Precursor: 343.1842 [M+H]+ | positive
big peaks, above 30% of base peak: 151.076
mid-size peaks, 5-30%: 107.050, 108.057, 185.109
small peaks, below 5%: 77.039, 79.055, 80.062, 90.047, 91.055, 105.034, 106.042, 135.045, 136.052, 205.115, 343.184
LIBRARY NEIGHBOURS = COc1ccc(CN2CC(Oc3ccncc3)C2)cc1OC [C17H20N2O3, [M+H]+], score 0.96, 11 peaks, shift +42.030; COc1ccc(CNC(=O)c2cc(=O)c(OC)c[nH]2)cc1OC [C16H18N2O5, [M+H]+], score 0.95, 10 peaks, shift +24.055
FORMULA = C17H24F2N2O3
FRAGMENTS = 185.109 C9H14FN2O+; 151.076 C9H11O2+; 107.050 C7H7O+
DIAGNOSTIC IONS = 107.050 = hydroxybenzyl, 91.055 = benzyl/tropylium
SMILES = COc1ccc(CNC(=O)NCC2CCC(F)(F)CC2)cc1OC
INSTRUMENT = Bruker timsTOF Pro 2
COLLISION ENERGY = 20/40/60 eV combined
CCS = 184.5
